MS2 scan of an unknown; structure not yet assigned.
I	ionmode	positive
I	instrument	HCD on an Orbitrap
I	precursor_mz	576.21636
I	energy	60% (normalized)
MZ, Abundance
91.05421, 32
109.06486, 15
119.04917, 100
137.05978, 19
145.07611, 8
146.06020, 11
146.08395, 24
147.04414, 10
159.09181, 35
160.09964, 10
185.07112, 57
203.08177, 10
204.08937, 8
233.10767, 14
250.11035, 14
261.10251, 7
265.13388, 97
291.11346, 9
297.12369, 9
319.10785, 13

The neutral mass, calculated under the [M+H]+ assumption, is 576.21636 - 1.0073 = 575.2091 Da.
Accurate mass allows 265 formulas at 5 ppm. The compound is C31H33N3O6S (+0.1 ppm, 17 rings plus double bonds).
Identify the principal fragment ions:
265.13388 C17H17N2O+, loss of C14H17NO5S
233.10767 C16H13N2+, loss of C15H21NO6S
185.07112 C11H9N2O+, loss of C20H25NO5S
159.09181 C10H11N2+, loss of C21H23NO6S
146.08395 C9H10N2+, loss of C22H24NO6S
137.05978 C8H9O2+, loss of C23H25N3O4S
119.04917 C8H7O+, loss of C23H27N3O5S
109.06486 C7H9O+, loss of C24H25N3O5S
91.05421 C7H7+, loss of C24H27N3O6S; benzyl/tropylium
Observed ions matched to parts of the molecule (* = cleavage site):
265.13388 *Nc1ccc2c(c1)c(Cc1ccc(*)cc1OC)cn2C
185.07112 *Cc1cn(C)c2ccc(NC(*)=O)cc12
159.09181 *Cc1cn(C)c2ccc(N*)cc12
146.08395 *Nc1ccc2c(c1)c(*)cn2C
Final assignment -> zafirlukast, C31H33N3O6S, COc1cc(C(=O)NS(=O)(=O)c2ccccc2C)ccc1Cc1cn(C)c2ccc(NC(=O)OC3CCCC3)cc12
What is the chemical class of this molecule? Benzenoids > Benzene and substituted derivatives > Benzenesulfonamides
